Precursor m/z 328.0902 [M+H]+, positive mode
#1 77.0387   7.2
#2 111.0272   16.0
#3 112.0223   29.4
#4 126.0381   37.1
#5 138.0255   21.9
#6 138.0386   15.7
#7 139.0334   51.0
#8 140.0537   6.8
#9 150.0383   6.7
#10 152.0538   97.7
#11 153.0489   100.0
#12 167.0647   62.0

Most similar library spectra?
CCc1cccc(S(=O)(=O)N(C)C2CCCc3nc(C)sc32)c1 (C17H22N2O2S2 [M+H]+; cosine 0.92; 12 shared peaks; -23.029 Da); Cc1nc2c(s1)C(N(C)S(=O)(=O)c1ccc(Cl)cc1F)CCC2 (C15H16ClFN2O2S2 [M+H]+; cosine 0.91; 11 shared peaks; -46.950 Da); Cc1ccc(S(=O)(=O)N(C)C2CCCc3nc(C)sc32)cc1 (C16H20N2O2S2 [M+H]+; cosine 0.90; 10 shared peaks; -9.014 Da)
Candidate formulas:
C12H17N5O2S2 (+1.7 ppm), C14H18ClN3O2S (+6.4 ppm), C9H18F4NO5P (-9.0 ppm); 69 CHNOPSFCl formulas within 10 ppm
Which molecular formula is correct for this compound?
C12H17N5O2S2
Which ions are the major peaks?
167.0647 C8H11N2S+; 153.0489 C7H9N2S+; 152.0538 C8H10NS+
Connectivity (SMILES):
Cc1nc2c(s1)C(N(C)S(=O)(=O)c1cnn(C)n1)CCC2
Instrument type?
Bruker timsTOF Pro 2
Collision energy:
60 eV
Collision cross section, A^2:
171.7
